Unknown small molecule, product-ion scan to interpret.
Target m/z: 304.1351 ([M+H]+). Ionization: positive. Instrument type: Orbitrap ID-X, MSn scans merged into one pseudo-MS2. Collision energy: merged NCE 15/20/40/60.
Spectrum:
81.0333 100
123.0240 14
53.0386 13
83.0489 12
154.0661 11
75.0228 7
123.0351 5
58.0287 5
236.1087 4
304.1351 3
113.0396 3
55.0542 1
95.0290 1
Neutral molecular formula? C17H18FNO3
Enter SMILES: O=C(c1ccccc1F)N(Cc1ccco1)C1CCOCC1
